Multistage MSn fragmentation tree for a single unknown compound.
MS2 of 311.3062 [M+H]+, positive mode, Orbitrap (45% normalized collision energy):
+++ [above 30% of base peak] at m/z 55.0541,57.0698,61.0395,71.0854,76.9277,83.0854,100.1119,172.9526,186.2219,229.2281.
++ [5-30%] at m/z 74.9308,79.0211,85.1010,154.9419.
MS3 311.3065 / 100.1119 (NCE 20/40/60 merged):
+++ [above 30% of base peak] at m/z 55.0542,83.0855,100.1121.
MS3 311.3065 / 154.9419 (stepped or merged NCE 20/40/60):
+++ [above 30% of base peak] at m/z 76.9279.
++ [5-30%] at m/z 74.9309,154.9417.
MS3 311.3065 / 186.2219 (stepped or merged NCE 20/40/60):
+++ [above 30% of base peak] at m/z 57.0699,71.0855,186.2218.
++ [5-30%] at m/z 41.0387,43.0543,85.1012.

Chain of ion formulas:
C19H39N2O+, minus C13H25NO gives C6H14N+
C19H39N2O+, minus C7H11NO gives C12H28N+
Q: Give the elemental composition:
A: C19H38N2O
Q: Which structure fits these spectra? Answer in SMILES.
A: CCCCCCCCCCCCNC(=O)NC1CCCCC1
Q: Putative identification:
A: 1-cyclohexyl-3-dodecylurea
